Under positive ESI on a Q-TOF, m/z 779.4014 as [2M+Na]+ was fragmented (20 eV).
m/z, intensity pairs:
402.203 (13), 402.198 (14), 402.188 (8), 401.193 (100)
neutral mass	378.2056
formula	C22H26N4O2
